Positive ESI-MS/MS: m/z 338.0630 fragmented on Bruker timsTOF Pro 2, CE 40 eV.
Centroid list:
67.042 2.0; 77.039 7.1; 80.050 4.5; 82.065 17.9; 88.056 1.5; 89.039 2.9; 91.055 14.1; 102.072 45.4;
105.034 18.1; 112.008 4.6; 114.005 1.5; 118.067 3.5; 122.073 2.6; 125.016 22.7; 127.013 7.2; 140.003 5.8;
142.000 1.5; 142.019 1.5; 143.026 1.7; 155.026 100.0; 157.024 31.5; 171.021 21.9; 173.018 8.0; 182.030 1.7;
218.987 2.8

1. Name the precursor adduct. [M+H]+
2. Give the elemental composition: C13H17ClFNO4S
3. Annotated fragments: 105.034 C7H5O+; 102.072 C5H9FN+; 91.055 C7H7+; 82.065 C5H8N+; 77.039 C6H5+
4. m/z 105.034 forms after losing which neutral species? C6H13ClFNO3S
5. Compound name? [(2S,4S)-1-(5-chloro-4-methoxy-2-methylbenzenesulfonyl)-4-fluoropyrrolidin-2-yl]methanol
6. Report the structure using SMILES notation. Cc1cc(OC)c(Cl)cc1S(=O)(=O)N1CC(F)CC1CO
